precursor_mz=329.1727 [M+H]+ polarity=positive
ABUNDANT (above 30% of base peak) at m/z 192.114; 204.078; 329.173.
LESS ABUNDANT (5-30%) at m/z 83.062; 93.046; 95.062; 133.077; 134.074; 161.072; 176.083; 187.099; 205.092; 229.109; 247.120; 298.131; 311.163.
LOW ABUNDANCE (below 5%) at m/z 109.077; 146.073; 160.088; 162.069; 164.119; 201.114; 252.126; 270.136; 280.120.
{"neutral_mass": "328.1648", "formula": "C16H20N6O2", "fragments": "311.163 C16H19N6O+; 298.131 C15H16N5O2+; 229.109 C12H13N4O+; 204.078 C10H10N3O2+; 192.114 C10H14N3O+", "neutral_losses": "H2O (water) to 311.163, CH5N (methylamine) to 298.131", "smiles": "Cc1ccnc(C(=O)NC2CCC(=O)N(C)C2c2nccn2C)n1", "name": "4-methyl-N-[(2R,3R)-1-methyl-2-(1-methyl-1H-imidazol-2-yl)-6-oxopiperidin-3-yl]pyrimidine-2-carboxamide", "instrument": "Bruker timsTOF Pro 2", "collision_energy": "stepped 20/40/60 eV", "ccs": "179.4"}
